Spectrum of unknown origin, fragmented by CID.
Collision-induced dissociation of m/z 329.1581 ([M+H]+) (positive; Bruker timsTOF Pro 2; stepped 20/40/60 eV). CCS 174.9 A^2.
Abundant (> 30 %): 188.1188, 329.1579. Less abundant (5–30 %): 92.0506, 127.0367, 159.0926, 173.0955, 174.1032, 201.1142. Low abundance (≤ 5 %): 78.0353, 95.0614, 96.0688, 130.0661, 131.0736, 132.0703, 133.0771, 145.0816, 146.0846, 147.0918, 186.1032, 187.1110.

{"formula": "C18H18F2N4", "smiles": "Cc1cc(C)n(-c2ccc(CNCc3cc(F)ccc3F)cn2)n1"}
